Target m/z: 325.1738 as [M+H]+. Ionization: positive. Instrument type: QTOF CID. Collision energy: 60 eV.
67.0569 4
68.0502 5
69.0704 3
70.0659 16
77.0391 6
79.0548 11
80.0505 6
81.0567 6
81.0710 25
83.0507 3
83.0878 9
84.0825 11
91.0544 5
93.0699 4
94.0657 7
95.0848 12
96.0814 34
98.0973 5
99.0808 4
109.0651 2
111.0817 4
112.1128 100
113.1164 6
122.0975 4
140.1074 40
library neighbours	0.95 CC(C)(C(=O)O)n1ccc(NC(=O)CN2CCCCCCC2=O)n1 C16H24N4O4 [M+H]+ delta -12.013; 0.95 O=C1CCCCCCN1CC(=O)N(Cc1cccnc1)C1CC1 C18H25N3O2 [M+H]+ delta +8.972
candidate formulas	C14H23F3N2O3 (+1.4 ppm), C11H24N4O7 (+6.2 ppm), C9H24N8O3S (-8.3 ppm); 34 CHNOPSFCl formulas within 10 ppm
formula	C14H23F3N2O3
smiles	CCC(NC(=O)CN1CCCCCCC1=O)C(O)C(F)(F)F
